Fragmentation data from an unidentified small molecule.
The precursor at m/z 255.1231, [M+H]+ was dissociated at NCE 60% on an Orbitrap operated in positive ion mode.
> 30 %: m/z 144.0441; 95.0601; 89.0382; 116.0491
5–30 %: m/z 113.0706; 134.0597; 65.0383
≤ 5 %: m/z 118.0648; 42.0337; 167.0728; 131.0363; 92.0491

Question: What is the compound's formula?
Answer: C14H14N4O
Question: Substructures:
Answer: amide; benzene ring; indole; pyrazole
Question: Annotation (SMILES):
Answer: Cc1cc(CNC(=O)c2cc3ccccc3[nH]2)n[nH]1
